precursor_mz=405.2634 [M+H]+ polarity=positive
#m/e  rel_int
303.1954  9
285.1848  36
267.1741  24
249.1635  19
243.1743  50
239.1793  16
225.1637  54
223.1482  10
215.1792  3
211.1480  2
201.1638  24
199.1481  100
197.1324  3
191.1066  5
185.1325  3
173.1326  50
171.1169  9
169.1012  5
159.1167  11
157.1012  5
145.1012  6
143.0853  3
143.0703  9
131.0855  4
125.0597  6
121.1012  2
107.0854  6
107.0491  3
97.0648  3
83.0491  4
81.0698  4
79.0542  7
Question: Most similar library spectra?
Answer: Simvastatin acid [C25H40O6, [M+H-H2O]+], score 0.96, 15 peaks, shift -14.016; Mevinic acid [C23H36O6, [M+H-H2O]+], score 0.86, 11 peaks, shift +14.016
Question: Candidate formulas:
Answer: C24H36O5 (-0.4 ppm), C19H37ClN4O3 (+1.7 ppm), C15H30F2N10O (-2.7 ppm), C19H36F4O4 (+2.8 ppm), C19H37ClF4N2 (-5.0 ppm); 19 CHNOPSFCl formulas within 5 ppm
Question: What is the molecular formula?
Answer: C24H36O5
Question: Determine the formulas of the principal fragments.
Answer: 285.1848 C19H25O2+, 243.1743 C17H23O+, 225.1637 C17H21+, 199.1481 C15H19+, 173.1326 C13H17+
Question: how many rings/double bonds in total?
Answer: 7
Question: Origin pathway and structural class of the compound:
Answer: Polyketides > Cyclic polyketides > Monacolins and Monacolin derivatives
Question: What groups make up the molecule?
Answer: ester, lactone, alcohol
Question: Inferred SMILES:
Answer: CCC(C)C(=O)OC1CC(C)C=C2C=CC(C)C(CCC3CC(O)CC(=O)O3)C21
Question: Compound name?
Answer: lovastatin
Question: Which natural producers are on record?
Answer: Aspergillus terreus, Monascus ruber, Monascus purpureus and 2 more
Question: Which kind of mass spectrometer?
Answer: Orbitrap ID-X
Question: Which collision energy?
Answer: NCE 20%
